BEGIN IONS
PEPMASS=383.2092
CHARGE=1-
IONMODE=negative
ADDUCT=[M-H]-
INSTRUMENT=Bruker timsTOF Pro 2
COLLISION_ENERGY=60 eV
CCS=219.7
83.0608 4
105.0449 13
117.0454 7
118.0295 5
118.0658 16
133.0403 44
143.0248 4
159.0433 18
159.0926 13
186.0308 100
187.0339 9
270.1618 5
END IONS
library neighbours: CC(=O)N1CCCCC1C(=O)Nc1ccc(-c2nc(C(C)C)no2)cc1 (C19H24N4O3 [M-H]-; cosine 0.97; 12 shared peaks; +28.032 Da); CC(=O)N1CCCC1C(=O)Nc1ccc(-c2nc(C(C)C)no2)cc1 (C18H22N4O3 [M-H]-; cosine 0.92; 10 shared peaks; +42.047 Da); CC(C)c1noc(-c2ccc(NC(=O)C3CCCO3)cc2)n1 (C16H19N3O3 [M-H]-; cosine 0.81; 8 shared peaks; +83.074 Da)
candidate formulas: C21H28N4O3 (+0.9 ppm), C14H28N10OS (-0.9 ppm), C19H33N2O4P (-3.4 ppm), C15H30F2N4O5 (-5.1 ppm); 57 CHNOPSFCl formulas within 10 ppm
formula: C21H28N4O3
smiles: CCCC(=O)N1CCCCC1C(=O)Nc1ccc(-c2nc(C(C)C)no2)cc1
